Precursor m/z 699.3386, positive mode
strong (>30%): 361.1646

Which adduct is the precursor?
[2M+Na]+
Enter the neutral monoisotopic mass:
338.1743
Chemical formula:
C19H22N4O2
What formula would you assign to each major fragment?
361.1646 C19H22N4NaO2+
Instrument:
Bruker timsTOF Pro 2
CE:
60 eV
CCS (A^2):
271.1
